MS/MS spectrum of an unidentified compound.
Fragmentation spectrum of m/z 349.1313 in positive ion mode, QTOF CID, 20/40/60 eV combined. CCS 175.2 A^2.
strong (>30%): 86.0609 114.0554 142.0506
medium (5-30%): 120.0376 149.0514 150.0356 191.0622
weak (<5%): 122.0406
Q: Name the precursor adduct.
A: [M+H]+
Q: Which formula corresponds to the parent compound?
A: C16H17FN4O4
Q: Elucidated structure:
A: Cc1nc(C(NC(=O)CN2CCOCC2=O)c2ccccc2F)no1
